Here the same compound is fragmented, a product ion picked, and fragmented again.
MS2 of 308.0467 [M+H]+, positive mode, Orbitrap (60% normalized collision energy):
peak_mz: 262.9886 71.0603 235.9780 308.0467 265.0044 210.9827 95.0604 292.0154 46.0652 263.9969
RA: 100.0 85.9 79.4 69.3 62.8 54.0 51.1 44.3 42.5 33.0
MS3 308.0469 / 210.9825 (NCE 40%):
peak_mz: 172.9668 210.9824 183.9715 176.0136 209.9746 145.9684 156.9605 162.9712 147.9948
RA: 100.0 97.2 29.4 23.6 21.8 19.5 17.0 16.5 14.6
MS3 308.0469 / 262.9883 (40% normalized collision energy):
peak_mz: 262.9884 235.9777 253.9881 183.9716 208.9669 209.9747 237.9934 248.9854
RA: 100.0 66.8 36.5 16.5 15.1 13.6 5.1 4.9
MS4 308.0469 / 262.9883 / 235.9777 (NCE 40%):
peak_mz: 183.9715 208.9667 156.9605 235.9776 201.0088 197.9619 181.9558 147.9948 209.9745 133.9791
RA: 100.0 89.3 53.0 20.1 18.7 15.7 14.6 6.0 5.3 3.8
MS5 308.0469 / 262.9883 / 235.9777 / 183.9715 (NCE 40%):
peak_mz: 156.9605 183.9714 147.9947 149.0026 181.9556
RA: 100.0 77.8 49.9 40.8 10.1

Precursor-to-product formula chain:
C13H12Cl2N5+, minus C2H7N gives C11H5Cl2N4+, minus CHN gives C10H4Cl2N3+, minus C2N2 gives C8H4Cl2N+
Formula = C13H11Cl2N5
Smiles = Clc1ccc(-n2ncc3c(N(C)C)ncnc32)cc1Cl
